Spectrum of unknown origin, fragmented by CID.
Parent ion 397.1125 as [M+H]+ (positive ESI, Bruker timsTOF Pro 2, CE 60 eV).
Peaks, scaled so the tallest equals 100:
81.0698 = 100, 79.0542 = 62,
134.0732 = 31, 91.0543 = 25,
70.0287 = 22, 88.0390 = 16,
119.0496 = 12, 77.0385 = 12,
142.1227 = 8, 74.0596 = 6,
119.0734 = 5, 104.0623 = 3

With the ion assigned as [M+H]+, the free molecule has mass 397.1125 - 1.0073 = 396.1052.
The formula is C18H25BrN2O3 (+0.9 ppm, RDBE 7).
Formulas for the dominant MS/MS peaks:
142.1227 C8H16NO+, loss of C10H10BrNO2
134.0732 C9H10O+, loss of C9H16BrN2O2
119.0496 C8H7O+, loss of C10H19BrN2O2
91.0543 C7H7+, loss of C11H19BrN2O3; benzyl/tropylium
88.0390 C3H6NO2+, loss of C15H20BrNO
81.0698 C6H9+, loss of C12H17BrN2O3
79.0542 C6H7+, loss of C12H19BrN2O3
77.0385 C6H5+, loss of C12H21BrN2O3; phenyl
70.0287 C3H4NO+, loss of C15H22BrNO2
In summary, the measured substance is COCC(NC(=O)N1CCOCC2(CCC2)C1)c1cccc(Br)c1, of composition C18H25BrN2O3.
